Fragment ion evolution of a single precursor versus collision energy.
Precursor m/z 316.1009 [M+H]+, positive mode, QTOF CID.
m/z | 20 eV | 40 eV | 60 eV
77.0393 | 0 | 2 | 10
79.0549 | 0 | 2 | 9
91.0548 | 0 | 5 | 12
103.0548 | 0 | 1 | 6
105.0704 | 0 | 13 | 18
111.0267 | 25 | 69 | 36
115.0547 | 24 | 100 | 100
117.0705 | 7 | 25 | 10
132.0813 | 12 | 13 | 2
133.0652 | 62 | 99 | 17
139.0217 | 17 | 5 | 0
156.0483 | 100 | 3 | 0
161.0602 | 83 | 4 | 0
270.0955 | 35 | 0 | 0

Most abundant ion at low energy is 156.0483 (C7H10NOS+); at high energy it is 115.0547 (C9H7+).
{"fragments": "270.0955 C16H16NOS+; 161.0602 C10H9O2+; 156.0483 C7H10NOS+; 139.0217 C7H7OS+; 133.0652 C9H9O+; 132.0813 C9H10N+; 117.0705 C9H9+; 115.0547 C9H7+", "formula": "C17H17NO3S", "smiles": "N(C(=O)Cc1ccc(C)s1)C1CC(C(=O)O)c2ccccc21", "name": "3-[2-(5-methylthiophen-2-yl)acetamido]-2,3-dihydro-1H-indene-1-carboxylic acid"}
